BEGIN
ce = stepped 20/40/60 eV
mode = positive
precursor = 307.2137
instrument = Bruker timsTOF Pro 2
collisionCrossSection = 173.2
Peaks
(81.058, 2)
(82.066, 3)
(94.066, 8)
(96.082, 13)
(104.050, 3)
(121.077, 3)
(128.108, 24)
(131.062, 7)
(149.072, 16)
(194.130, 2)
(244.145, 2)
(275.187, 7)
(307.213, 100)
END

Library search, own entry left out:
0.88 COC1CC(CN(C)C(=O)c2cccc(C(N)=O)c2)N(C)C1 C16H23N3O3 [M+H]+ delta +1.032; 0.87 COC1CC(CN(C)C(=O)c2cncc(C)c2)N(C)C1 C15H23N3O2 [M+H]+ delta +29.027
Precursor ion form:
[M+H]+
Formula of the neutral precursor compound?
C16H26N4O2
Degrees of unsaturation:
6
Structure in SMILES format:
COC1CC(CN(C)C(=O)c2cncnc2C(C)C)N(C)C1
Compound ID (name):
N-{[(2S,4S)-4-methoxy-1-methylpyrrolidin-2-yl]methyl}-N-methyl-4-(propan-2-yl)pyrimidine-5-carboxamide
